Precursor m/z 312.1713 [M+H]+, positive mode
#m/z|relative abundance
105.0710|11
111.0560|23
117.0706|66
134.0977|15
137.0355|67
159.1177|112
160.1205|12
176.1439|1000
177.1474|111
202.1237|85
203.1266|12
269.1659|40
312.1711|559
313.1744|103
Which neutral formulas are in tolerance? C18H21N3O2 (+2.1 ppm), C10H26ClN7S (-6.0 ppm), C11H18FN9O (+7.0 ppm); 26 CHNOPSFCl formulas within 10 ppm
Formula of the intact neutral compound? C18H21N3O2
RDBE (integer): 10
In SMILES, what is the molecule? CCCC1c2ccccc2CCN1C(=O)c1cc(C(N)=O)c[nH]1
Instrument: Bruker timsTOF Pro 2
Which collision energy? 20 eV
Collision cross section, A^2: 180.7
